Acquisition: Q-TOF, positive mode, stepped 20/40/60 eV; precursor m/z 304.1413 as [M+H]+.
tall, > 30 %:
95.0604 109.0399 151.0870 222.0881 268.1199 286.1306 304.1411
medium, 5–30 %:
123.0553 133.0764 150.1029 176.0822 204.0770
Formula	C14H17N5O3
Smiles	COc1nccc(C(=O)NC2CCOC2c2ccnn2C)n1
